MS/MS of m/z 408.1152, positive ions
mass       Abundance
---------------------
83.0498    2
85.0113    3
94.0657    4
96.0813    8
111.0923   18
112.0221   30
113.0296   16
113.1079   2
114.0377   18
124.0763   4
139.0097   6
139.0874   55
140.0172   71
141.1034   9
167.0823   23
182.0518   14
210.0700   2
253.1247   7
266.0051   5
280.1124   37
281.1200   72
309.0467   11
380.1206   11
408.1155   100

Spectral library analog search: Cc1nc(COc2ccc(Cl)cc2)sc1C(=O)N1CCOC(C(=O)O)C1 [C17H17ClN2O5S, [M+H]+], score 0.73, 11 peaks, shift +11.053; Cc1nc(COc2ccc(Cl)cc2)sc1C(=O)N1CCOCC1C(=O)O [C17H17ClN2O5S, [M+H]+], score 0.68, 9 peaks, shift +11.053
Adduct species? [M+H]+
Uncharged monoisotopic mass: 407.1070
Which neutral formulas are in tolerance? C12H21F4N5O2S2 (+1.6 ppm), C19H22ClN3O3S (+2.2 ppm), C17H24ClFNO5P (+3.6 ppm), C14H27Cl2NO8 (-8.5 ppm); 178 CHNOPSFCl formulas within 10 ppm
What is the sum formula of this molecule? C19H22ClN3O3S
Determine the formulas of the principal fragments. 167.0823 C8H11N2O2+; 140.0172 C6H6NOS+; 139.0874 C7H11N2O+; 112.0221 C5H6NS+; 111.0923 C6H11N2+
Which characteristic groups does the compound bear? amide; lactam; benzene ring; piperazine; thiazole; aryl chloride
What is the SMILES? Cc1nc(COc2ccc(Cl)cc2)sc1C(=O)N1CCNC(=O)C1C(C)C
Which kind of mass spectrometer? Bruker timsTOF Pro 2
CE: 20/40/60 eV combined
Collision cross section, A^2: 199.7
